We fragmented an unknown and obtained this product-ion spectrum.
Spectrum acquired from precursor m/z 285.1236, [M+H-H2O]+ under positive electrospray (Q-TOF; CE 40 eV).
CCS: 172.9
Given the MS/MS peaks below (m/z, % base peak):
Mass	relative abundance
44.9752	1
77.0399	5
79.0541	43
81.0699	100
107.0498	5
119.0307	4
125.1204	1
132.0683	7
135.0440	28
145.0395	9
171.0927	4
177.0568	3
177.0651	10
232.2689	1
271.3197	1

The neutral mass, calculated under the [M+H-H2O]+ assumption, is 285.1236 + 17.0033 = 302.1269 Da.
41 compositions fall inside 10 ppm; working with C16H18N2O4 (+0.8 ppm; RDBE 9).
MS2 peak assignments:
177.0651 C9H9N2O2+, loss of C7H8O
171.0927 C11H11N2+, loss of C5H6O3
145.0395 C8H5N2O+, loss of C8H12O2
135.0440 C8H7O2+, loss of C8H10N2O
132.0683 C8H8N2+, loss of C8H9O3
107.0498 C7H7O+, loss of C9H10N2O2
81.0699 C6H9+, loss of C10H8N2O3
79.0541 C6H7+, loss of C10H10N2O3
77.0399 C6H5+, loss of C10H12N2O3; phenyl
Fragment-to-structure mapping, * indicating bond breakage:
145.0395 *c1ccc(-c2noc(*)n2)cc1
135.0440 *c1ccc(C(=O)OC)cc1
107.0498 *C(=O)c1ccc(*)cc1
81.0699 *CC1(*)CCCC1
Record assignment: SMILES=COC(=O)c1ccc(-c2noc(CC3(O)CCCC3)n2)cc1; formula=C16H18N2O4
